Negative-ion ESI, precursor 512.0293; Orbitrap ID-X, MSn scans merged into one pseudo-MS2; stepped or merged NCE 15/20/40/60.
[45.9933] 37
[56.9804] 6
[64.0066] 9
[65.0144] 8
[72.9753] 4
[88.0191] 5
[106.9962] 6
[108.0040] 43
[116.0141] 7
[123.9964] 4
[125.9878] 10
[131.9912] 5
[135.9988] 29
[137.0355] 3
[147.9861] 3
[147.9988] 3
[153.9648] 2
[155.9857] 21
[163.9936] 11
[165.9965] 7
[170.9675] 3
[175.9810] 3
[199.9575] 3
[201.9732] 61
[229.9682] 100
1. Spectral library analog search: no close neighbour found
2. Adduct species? [M-H]-
3. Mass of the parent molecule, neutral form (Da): 513.0373
4. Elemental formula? C21H15ClF3N3O5S
5. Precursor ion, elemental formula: C21H14ClF3N3O5S-
6. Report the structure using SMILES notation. CCOC(=O)c1c(Nc2ccccc2C(F)(F)F)sc(C(=O)c2ccc(Cl)c([N+](=O)[O-])c2)c1N
